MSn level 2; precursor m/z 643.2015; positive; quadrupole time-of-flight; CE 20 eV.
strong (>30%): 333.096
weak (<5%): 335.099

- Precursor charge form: [2M+Na]+
- Neutral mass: 310.1066
- Based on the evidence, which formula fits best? C16H14N4O3
